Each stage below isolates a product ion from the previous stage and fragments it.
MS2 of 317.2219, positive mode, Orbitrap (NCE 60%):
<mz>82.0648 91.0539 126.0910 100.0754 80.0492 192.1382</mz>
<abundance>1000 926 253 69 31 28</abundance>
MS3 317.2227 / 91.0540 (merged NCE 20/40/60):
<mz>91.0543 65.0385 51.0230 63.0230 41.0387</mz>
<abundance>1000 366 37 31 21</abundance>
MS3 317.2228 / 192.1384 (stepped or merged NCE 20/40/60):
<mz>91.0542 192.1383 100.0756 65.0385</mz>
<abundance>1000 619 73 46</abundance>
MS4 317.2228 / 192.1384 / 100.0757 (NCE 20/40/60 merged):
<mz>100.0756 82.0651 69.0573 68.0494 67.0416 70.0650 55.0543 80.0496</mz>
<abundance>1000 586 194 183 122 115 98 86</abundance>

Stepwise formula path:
C19H29N2O2+, minus C12H22N2O2 gives C7H7+
C19H29N2O2+, minus C7H11NO gives C12H18NO+, minus C7H8 gives C5H10NO+
Question: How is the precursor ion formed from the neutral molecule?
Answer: [M+H]+
Question: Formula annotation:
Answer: C19H28N2O2
Question: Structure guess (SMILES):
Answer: O=C(CCC1CCNC1)N1CCC(COCc2ccccc2)C1
